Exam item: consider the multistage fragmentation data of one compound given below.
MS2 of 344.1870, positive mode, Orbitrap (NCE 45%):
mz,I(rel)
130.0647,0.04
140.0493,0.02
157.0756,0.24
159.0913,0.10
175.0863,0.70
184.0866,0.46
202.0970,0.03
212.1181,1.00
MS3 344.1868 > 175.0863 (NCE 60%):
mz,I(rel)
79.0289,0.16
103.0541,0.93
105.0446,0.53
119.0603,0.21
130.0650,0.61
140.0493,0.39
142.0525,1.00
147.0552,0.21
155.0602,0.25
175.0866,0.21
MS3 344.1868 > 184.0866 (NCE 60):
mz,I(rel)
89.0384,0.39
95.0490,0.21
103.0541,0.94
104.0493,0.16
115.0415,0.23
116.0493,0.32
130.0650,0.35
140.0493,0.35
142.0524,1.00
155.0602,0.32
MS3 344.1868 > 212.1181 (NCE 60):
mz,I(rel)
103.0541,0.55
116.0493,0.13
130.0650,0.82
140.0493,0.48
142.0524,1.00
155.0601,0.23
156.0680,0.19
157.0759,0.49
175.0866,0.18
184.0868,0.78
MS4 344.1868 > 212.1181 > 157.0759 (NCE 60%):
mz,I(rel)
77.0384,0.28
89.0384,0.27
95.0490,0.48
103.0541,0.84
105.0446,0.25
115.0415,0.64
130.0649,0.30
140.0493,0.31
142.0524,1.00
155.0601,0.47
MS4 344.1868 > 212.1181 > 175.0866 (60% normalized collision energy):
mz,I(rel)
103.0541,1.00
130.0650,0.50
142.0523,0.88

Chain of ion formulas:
C21H22N5+ -(C10H12N2)-> C11H10N3+
C21H22N5+ -(C8H8N2)-> C13H14N3+ -(C3H5N)-> C10H9N2+
Q: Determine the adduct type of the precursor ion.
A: [M+H]+
Q: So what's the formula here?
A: C21H21N5
Q: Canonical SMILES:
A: Cc1nc2ccccc2n1C1CN(c2nc3c(cc2C#N)CCCC3)C1
